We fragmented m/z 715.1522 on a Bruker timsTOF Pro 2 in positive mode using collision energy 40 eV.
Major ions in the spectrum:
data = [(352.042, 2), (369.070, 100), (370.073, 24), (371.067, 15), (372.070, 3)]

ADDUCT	[2M+Na]+
FORMULA	C17H18N2O2S2
